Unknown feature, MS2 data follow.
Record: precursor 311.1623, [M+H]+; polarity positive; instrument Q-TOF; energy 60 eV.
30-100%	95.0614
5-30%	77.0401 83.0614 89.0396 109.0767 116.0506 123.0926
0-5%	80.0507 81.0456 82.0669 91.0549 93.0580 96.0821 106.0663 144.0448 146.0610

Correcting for [M+H]+, the parent compound comes out at 311.1623 - 1.0073 = 310.1550 Da.
Entry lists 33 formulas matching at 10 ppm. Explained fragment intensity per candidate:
C13H19FN6O2 -1.1 ppm, 100%
C16H18N6O +2.6 ppm, 100%
C14H23N4O2P -2.7 ppm, 100%
C15H22N2O5 +6.9 ppm, 98%
C13H22N6OS -8.2 ppm, 100%
Tie-break: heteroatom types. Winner C16H18N6O (+2.6 ppm, RDBE 11); runner-up C13H19FN6O2 needs more element kinds.
Assign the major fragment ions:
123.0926 C7H11N2+, loss of C9H8N4O
109.0767 C6H9N2+, loss of C10H10N4O
106.0663 C7H8N+, loss of C9H11N5O
95.0614 C5H7N2+, loss of C11H12N4O
83.0614 C4H7N2+, loss of C12H12N4O
80.0507 C5H6N+, loss of C11H13N5O
77.0401 C6H5+, loss of C10H14N6O; phenyl
Substructures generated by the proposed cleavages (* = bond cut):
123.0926 *C(C)Cc1cc(C)[nH]n1
95.0614 *Cc1cc(C)[nH]n1
83.0614 *c1cc(C)[nH]n1
77.0401 *c1ccccc1
Thus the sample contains N-[1-(5-methyl-1H-pyrazol-3-yl)propan-2-yl]-1-phenyl-1H-1,2,3-triazole-4-carboxamide (C16H18N6O), drawn as Cc1cc(CC(C)NC(=O)c2cn(-c3ccccc3)nn2)n[nH]1.
